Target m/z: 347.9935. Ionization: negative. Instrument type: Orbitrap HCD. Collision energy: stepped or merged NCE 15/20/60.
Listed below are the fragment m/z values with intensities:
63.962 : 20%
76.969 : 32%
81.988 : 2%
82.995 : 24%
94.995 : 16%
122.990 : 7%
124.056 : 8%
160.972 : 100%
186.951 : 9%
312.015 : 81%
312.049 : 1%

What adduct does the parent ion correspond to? [M+Cl]-
What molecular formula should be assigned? C13H12FNO3S2
Proposed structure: Cc1ccc(F)cc1NC(=O)CS(=O)(=O)c1cccs1
Proper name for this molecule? N-(5-fluoro-2-methylphenyl)-2-(thiophen-2-ylsulfonyl)acetamide
